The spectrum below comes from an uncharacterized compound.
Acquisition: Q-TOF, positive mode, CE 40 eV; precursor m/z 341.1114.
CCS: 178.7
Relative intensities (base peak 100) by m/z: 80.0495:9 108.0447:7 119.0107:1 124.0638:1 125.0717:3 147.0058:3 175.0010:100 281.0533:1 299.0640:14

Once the [M+H]+ adduct is accounted for, M = 341.1114 - 1.0073 = 340.1041 Da.
87 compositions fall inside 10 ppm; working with C16H15F3N2O3 (+1.9 ppm; RDBE 9).
Fragment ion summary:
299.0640 C13H10F3N2O3+, loss of propene (C3H6)
175.0010 C7H2F3O2+, loss of C9H14N2O
147.0058 C6H2F3O+, loss of C10H14N2O2
108.0447 C6H6NO+, loss of C10H10F3NO2
80.0495 C5H6N+, loss of C11H10F3NO3
Annotated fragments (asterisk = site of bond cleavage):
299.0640 *Oc1cc(CNC(=O)c2cc(F)c(F)c(O)c2F)ccn1
175.0010 *C(=O)c1cc(F)c(F)c(O)c1F
147.0058 *c1cc(F)c(F)c(O)c1F
80.0495 *c1ccnc(*)c1
Solution: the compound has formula C16H15F3N2O3 and SMILES CCCOc1cc(CNC(=O)c2cc(F)c(F)c(O)c2F)ccn1.
